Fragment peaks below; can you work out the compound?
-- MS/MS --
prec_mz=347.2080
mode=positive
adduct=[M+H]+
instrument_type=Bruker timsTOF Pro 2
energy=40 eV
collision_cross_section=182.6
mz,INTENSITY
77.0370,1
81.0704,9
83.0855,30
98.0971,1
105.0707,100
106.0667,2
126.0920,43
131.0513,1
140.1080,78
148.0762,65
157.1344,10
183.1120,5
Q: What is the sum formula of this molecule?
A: C18H26N4O3
Q: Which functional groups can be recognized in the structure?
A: amide, urea, benzene ring
Q: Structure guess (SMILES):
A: c1cc(CC(N)=O)ccc1CNC(=O)NC1CCC(C(=O)NC)CC1
